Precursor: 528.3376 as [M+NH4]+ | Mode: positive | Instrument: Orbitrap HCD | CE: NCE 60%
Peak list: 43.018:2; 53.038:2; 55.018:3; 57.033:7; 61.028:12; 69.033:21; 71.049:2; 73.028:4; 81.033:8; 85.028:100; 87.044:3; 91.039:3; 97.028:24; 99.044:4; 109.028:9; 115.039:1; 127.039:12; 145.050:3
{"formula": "C24H46O11", "class": "Fatty Acyls / Fatty acyl glycosides", "smiles": "CCCCCCCCCCCCOC1OC(CO)C(OC2OC(CO)C(O)C(O)C2O)C(O)C1O"}
